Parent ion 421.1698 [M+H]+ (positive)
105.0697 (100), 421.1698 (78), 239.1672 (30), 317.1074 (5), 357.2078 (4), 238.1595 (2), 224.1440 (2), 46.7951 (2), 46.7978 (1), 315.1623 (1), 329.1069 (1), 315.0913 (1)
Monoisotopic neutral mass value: 420.1620
Based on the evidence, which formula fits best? C23H24N4O2S
Which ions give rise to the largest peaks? 239.1672 C17H21N+, 105.0697 C8H9+
Give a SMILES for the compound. c1ccc(C)c(CN(c2ccc(C(C)C)cc2)S(=O)(=O)c2cccn3cnnc23)c1
Instrument: Orbitrap ID-X
CE: 20% (normalized)
